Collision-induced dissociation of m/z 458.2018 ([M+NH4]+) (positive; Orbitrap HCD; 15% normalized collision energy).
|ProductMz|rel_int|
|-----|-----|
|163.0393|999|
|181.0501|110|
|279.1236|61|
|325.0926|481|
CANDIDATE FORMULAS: C21H28O10 (-0.6 ppm), C21H19F3N8 (-1.1 ppm), C12H27F3N6O6S (+3.4 ppm); 106 CHNOPSFCl formulas within 5 ppm
FORMULA: C21H28O10
